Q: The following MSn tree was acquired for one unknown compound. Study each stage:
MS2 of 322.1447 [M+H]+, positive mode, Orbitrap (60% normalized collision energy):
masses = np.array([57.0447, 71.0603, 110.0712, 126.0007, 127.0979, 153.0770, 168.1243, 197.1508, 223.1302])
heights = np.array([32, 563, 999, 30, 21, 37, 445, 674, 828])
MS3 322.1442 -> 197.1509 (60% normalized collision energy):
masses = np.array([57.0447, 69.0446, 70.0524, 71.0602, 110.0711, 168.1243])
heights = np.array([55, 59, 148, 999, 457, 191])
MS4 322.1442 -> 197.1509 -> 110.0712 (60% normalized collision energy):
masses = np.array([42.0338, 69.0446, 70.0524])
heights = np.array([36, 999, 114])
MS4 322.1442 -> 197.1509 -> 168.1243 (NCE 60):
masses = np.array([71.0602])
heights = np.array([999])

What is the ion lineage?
C13H20N7OS+ -(C5H3NOS)-> C8H17N6+ -(CH3N)-> C7H14N5+
Formula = C13H19N7OS
Smiles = CN(C)c1nc(CNC(=O)Nc2cccs2)nc(N(C)C)n1
